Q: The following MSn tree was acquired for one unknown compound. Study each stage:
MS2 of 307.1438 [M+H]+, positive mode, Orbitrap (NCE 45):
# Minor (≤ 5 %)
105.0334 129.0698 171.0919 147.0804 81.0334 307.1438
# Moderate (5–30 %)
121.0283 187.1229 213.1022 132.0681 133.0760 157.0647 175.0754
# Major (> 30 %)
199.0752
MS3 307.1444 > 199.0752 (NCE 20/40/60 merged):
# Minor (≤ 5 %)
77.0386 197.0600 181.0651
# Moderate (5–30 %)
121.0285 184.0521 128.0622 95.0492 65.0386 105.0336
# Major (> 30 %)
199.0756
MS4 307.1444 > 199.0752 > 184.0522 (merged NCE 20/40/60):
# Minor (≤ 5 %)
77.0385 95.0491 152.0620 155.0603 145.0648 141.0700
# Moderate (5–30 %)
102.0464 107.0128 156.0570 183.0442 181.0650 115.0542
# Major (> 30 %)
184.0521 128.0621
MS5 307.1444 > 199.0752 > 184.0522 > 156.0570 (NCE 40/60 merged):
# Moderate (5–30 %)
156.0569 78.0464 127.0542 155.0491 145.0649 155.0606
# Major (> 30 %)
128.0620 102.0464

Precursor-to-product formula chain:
C19H19N2O2+ -(C6H8N2)-> C13H11O2+ -(CH3)-> C12H8O2+ -(CO)-> C11H8O+
- Identify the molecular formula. C19H18N2O2
- Predicted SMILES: Nc1ccccc1NC1=C2C(=O)c3ccccc3OC2CCC1
